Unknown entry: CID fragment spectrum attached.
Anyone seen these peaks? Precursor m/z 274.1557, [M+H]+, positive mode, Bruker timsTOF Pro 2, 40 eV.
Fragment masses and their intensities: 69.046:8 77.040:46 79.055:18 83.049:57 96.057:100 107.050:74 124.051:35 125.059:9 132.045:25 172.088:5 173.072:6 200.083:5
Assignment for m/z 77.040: C6H5+
Which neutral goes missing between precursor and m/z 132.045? C7H14N2O
What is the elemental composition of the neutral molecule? C15H19N3O2
Please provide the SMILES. CCC(C)n1nccc1NC(=O)COc1ccccc1
